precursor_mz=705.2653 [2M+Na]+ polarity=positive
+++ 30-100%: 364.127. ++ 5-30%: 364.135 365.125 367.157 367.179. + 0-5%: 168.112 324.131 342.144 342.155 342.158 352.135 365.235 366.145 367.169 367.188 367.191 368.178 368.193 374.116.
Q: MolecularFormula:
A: C18H19N3O4
Q: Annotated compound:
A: N-[(4,6-dimethyl-2-oxo-1,2-dihydropyridin-3-yl)methyl]-2-(3-oxo-3,4-dihydro-2H-1,4-benzoxazin-4-yl)acetamide
Q: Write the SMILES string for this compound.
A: Cc1cc(C)c(CNC(=O)CN2C(=O)COc3ccccc32)c(=O)[nH]1
Q: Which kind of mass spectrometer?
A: Bruker timsTOF Pro 2
Q: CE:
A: 40 eV
Q: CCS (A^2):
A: 253.1
